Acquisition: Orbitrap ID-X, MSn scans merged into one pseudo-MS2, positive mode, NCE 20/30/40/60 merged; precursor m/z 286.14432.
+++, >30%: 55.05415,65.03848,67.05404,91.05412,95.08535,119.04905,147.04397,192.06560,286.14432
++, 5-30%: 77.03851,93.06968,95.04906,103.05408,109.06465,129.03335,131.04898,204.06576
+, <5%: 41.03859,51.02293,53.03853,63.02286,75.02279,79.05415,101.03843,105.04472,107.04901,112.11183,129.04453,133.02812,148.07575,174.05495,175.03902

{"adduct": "[M+H-H2O]+", "formula": "C17H21NO4", "precursor_ion": "C17H20NO3+", "fragments": "147.04397 C9H7O2+, 119.04905 C8H7O+, 95.08535 C7H11+, 91.05412 C7H7+, 65.03848 C5H5+", "diagnostic_ions": "91.05412 = benzyl/tropylium", "rdbe": "8", "smiles": "O=C1OC(C(=O)NCC2(O)CCCCC2)Cc2ccccc21"}
